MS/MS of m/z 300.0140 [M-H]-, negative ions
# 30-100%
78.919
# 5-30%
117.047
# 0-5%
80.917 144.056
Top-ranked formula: C14H12BrN3
For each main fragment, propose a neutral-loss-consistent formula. 117.047 C7H5N2-; 78.919 Br-
Which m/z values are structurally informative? 78.919 = bromide
Enter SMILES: CC(Nc1ccc(C#N)cn1)c1ccccc1Br
Library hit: 6-{[1-(2-bromophenyl)ethyl]amino}pyridine-3-carbonitrile
Instrument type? Bruker timsTOF Pro 2
CE: 40 eV
CCS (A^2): 161.6
